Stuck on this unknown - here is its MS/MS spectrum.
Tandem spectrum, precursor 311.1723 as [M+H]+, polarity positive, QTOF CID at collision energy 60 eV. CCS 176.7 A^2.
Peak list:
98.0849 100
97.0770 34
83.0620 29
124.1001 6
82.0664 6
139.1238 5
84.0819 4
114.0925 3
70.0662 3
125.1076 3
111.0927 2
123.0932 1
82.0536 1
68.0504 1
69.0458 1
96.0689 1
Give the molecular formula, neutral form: C14H22N4O4
Write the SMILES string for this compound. CCC(C(=O)O)N1CCN(CC(=O)Nc2cc(C)on2)CC1
